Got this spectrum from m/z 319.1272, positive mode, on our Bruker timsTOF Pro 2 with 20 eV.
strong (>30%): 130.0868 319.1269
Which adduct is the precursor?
[M+H]+
What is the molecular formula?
C14H17F3N2O3
How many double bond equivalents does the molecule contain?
6
Candidate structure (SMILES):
CC(C(=O)Nc1ccccc1C(F)(F)F)N1CC(O)C(O)C1
